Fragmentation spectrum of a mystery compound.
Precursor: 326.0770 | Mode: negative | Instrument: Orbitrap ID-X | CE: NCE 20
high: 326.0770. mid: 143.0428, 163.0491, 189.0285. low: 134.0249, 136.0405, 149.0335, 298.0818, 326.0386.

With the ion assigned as [M-H]-, the free molecule has mass 326.0770 + 1.0073 = 327.0843.
There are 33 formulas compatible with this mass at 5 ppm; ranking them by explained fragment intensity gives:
C11H13F4N3O4 +0.2 ppm, 100%
C12H17F3NO4P -1.4 ppm, 100%
C15H16F2NO3P +2.1 ppm, 100%
C14H12F3N3O3 +3.7 ppm, 100%
Explained-intensity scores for C14H12F3N3O3 and C11H13F4N3O4 are indistinguishable; the molecular formula is C14H12F3N3O3 (+3.7 ppm, RDBE 9).
The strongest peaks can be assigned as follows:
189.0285 C7H4F3N2O-, loss of C7H7NO2
163.0491 C6H6F3N2-, loss of C8H5NO3
149.0335 C5H4F3N2-, loss of C9H7NO3
143.0428 C6H5F2N2-, loss of C8H6FNO3
Here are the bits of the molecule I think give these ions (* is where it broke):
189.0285 *C(=O)Cn1nc(C(F)(F)F)cc1C
163.0491 *Cn1nc(C(F)(F)F)cc1C
149.0335 *n1nc(C(F)(F)F)cc1C
Conclusion: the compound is Cc1cc(C(F)(F)F)nn1CC(=O)Nc1ccc2c(c1)OCO2, formula C14H12F3N3O3.
